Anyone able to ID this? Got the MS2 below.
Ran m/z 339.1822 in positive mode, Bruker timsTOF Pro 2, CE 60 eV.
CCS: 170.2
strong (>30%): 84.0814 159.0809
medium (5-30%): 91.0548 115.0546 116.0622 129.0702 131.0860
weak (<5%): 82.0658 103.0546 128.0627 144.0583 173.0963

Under [M+H]+, neutral M equals 339.1822 - 1.0073 = 338.1749 Da.
Formula: C19H22N4O2, +1.9 ppm, RDBE 11 (one of 39 candidates at 10 ppm).
Consistent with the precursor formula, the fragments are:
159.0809 C11H11O+, loss of C8H12N4O
131.0860 C10H11+, loss of C9H12N4O2
116.0622 C9H8+, loss of C10H15N4O2
115.0546 C9H7+, loss of C10H16N4O2
84.0814 C5H10N+, loss of C14H13N3O2; tetrahydropyridinium (piperidine type)
Here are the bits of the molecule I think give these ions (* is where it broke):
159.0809 *Cc1coc2c(C)c(C)ccc12
84.0814 *C1CCCN(*)C1
All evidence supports C19H22N4O2 with the connectivity Cc1ccc2c(CC(=O)N3CCCC(n4cncn4)C3)coc2c1C.
